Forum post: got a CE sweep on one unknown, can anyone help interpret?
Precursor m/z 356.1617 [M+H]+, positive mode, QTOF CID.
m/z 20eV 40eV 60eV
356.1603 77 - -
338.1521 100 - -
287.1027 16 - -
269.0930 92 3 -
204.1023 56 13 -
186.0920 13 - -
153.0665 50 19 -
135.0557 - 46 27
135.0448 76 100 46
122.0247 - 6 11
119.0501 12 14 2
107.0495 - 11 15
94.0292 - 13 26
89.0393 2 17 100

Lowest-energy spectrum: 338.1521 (C19H20N3O3+) on top. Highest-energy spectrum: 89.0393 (C7H5+) on top.
{"formula": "C19H21N3O4", "smiles": "CNC(=O)c1cc(OC2CCN(C(=O)c3cccc(CO)c3)C2)ccn1"}
